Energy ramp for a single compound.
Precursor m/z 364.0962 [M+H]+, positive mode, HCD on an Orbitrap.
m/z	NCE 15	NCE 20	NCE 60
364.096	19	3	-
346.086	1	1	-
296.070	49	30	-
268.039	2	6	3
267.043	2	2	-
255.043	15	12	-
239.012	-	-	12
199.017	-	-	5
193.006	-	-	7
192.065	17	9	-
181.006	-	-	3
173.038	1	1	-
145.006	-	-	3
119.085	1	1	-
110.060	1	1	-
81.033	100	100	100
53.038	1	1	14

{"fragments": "296.070 C12H14N3O4S+, 255.043 C10H11N2O4S+, 239.012 C9H7N2O4S+, 192.065 C10H10NO3+, 81.033 C5H5O+, 53.038 C4H5+", "formula": "C16H17N3O5S", "smiles": "CCOC(=O)c1csc(NC(=O)C2CC(=O)N(Cc3ccco3)C2)n1"}
